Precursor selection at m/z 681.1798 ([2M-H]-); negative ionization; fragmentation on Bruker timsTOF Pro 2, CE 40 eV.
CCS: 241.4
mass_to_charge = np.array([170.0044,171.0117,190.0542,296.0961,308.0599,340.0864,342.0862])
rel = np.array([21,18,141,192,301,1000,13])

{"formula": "C15H19NO6S", "smiles": "COc1ccc(C(=O)O)cc1S(=O)(=O)NC12CC1COC2(C)C"}
